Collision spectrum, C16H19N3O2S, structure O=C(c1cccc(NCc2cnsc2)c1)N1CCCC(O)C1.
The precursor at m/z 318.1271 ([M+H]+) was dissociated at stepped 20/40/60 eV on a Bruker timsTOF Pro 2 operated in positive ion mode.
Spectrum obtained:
- LARGE: 318.1276	217.0437	98.0065
- MEDIUM: 189.0487	84.0817
